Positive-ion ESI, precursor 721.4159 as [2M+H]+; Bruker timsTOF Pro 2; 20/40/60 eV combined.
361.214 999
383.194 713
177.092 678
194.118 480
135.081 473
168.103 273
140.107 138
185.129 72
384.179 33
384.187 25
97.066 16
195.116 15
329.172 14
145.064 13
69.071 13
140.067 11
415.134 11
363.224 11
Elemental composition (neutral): C20H28N2O4. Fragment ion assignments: 361.214 C20H29N2O4+; 194.118 C11H16NO2+; 177.092 C11H13O2+; 168.103 C9H14NO2+; 135.081 C9H11O+. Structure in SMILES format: COC(=O)CC(NC(=O)C(C)NC(=O)C1CCCC1)c1ccc(C)cc1.
